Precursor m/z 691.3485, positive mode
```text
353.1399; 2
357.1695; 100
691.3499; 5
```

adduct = [2M+Na]+
neutral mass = 334.1794
formula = C20H22N4O
fragments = 357.1695 C20H22N4NaO+
rdbe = 12
instrument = Bruker timsTOF Pro 2
collision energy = 20 eV
ccs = 279.3
